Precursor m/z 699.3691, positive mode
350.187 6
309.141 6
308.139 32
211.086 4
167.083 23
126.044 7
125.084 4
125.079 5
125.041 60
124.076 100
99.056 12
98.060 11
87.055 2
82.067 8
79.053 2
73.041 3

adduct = [2M+H]+
neutral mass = 349.1802
formula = C18H24FN3O3
groups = urea; benzene ring; aryl fluoride
smiles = Cc1noc(C)c1C(C)NC(=O)NCc1ccc(OC(C)C)c(F)c1
instrument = Bruker timsTOF Pro 2
collision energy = 60 eV
ccs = 254.1
